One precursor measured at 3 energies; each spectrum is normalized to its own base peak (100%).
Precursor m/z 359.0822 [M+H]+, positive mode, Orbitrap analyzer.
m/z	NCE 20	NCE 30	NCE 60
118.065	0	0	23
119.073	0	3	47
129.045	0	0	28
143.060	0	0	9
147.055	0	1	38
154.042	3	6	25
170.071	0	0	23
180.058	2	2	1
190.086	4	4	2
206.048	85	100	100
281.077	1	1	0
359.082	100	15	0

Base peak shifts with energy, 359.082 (C18H17Cl2N4+) first, then 206.048 (C10H9ClN3+) at the top of the ramp.
Q: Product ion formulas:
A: 206.048 C10H9ClN3+, 170.071 C10H8N3+, 154.042 C8H9ClN+, 129.045 C8H5N2+, 119.073 C8H9N+, 118.065 C8H8N+
Q: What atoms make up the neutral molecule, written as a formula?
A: C18H16Cl2N4
Q: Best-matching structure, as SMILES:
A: Clc1ccc(N2CCN(c3nc4ccccc4nc3Cl)CC2)cc1
